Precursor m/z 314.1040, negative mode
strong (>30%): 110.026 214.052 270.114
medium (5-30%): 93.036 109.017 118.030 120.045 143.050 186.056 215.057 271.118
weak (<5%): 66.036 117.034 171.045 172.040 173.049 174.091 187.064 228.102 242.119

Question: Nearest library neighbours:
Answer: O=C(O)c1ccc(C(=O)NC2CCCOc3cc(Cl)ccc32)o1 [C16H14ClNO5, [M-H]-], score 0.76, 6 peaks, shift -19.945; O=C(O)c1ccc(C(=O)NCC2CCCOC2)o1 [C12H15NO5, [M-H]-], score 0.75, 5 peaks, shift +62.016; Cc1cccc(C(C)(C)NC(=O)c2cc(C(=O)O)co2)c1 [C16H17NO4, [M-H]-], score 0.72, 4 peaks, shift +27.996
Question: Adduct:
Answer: [M-H]-
Question: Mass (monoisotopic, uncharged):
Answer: 315.1107
Question: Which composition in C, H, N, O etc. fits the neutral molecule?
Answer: C17H17NO5
Question: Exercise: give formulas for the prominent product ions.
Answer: 270.114 C16H16NO3-; 214.052 C12H8NO3-; 143.050 C10H7O-; 120.045 C7H6NO-; 118.030 C7H4NO-; 110.026 C5H4NO2-; 109.017 C5H3NO2-; 93.036 C6H5O-
Question: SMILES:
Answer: c1cccc2c1C(NC(=O)c1ccc(C(=O)O)o1)CC(C)(C)O2
Question: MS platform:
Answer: Bruker timsTOF Pro 2
Question: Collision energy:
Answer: 20/40/60 eV combined
Question: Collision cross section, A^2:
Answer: 184.9
